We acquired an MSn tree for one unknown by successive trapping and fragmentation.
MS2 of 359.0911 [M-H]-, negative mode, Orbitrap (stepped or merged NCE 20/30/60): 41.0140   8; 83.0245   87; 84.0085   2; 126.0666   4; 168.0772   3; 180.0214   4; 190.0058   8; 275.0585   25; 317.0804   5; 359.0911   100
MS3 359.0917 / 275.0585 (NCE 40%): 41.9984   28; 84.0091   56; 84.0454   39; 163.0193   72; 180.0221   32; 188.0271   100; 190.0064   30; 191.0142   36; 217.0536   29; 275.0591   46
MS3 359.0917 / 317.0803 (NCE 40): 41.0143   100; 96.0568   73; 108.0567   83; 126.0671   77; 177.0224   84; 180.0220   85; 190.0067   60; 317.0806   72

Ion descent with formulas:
C17H16ClN4O3-, minus C3H4N2O gives C14H12ClN2O2-
C17H16ClN4O3-, minus C2H2O gives C15H14ClN4O2-
{"formula": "C17H17ClN4O3", "smiles": "Cc1nc(C2CN(C(=O)Cc3c[nH]c4ccc(Cl)cc34)CCO2)no1"}
